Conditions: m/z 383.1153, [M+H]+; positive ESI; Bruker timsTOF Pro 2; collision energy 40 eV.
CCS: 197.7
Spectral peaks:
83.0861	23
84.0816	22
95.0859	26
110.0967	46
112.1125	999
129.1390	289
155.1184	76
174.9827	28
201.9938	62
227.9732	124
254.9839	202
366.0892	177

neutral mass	382.1076
precursor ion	C16H21Cl2N6O+
fragments	366.0892 C16H18Cl2N5O+, 254.9839 C9H5Cl2N4O+, 155.1184 C8H15N2O+, 129.1390 C7H17N2+, 112.1125 C7H14N+, 110.0967 C7H12N+
neutral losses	H3N (ammonia) to 366.0892
diagnostic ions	84.0816 = tetrahydropyridinium (piperidine type)
formula	C16H20Cl2N6O
rdbe	9
groups	primary amine; urea; pyridine; piperidine; pyrazole; aryl chloride
smiles	CC1CCCN(C(=O)Nc2cnn(-c3ncc(Cl)cc3Cl)c2)C1CN
name	2-(aminomethyl)-N-[1-(3,5-dichloropyridin-2-yl)-1H-pyrazol-4-yl]-3-methylpiperidine-1-carboxamide
